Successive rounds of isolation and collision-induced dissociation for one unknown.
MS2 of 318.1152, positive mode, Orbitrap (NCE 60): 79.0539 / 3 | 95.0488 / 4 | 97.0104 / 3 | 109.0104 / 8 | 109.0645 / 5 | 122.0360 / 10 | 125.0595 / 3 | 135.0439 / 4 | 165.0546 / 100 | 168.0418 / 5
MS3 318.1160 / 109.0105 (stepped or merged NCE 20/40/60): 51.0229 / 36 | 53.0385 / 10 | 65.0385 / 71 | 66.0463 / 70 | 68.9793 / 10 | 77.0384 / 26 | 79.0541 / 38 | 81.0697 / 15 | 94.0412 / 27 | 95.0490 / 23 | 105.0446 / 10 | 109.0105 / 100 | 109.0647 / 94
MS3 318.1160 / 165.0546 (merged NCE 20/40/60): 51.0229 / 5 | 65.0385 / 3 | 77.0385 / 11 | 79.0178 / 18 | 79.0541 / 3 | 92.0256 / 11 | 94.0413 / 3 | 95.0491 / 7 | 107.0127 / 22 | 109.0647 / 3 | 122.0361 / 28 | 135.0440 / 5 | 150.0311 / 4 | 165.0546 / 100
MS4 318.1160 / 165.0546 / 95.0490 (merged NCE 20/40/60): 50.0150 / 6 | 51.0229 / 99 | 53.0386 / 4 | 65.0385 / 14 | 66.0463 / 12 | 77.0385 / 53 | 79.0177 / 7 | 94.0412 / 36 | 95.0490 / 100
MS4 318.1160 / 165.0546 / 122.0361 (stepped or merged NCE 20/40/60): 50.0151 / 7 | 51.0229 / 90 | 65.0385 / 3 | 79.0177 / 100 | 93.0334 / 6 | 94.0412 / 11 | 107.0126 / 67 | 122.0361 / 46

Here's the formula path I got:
C17H20NO3S+, minus C11H15NO3 gives C6H5S+
C17H20NO3S+, minus C8H11NS gives C9H9O3+, minus C3H2O2 gives C6H7O+
C17H20NO3S+, minus C8H11NS gives C9H9O3+, minus C2H3O gives C7H6O2+
Name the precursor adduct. [M+H]+. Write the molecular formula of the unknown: C17H19NO3S. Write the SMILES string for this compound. COc1ccc(C(=O)NCC2(c3ccsc3)CC2)c(OC)c1.
